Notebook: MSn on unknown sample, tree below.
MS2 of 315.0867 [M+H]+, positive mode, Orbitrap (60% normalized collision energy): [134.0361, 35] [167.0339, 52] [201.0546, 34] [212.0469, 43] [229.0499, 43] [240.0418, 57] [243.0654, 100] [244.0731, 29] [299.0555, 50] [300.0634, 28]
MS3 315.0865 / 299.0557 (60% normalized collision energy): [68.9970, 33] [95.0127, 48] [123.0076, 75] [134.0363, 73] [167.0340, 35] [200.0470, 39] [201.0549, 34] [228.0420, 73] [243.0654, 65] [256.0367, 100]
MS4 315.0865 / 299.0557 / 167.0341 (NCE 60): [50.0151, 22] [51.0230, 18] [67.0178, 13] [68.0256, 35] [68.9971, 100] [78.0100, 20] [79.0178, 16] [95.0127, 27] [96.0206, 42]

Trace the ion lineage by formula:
C17H15O6+, minus CH4 gives C16H11O6+
{"formula": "C17H14O6", "smiles": "COc1ccc(-c2coc3cc(O)c(OC)cc3c2=O)cc1O", "name": "Odoratin"}
